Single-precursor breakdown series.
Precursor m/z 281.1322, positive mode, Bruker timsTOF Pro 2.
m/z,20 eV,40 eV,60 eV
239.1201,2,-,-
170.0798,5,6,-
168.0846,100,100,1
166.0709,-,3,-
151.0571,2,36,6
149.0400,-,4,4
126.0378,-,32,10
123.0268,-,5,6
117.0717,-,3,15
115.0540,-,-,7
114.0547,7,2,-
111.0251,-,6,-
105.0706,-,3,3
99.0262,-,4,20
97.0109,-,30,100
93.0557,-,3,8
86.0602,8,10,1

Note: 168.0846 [C9H14NS+] is the top peak at low CE, replaced by 97.0109 [C5H5S+] once the energy is high.
Adduct	[M+H]+
Fragments	168.0846 C9H14NS+; 151.0571 C9H11S+; 126.0378 C6H8NS+; 99.0262 C5H7S+; 97.0109 C5H5S+
Formula	C14H20N2O2S
Name	N-{1-[2-methyl-4-(thiophen-3-yl)pyrrolidin-1-yl]-1-oxopropan-2-yl}acetamide
Smiles	CC(=O)NC(C)C(=O)N1CC(c2ccsc2)CC1C
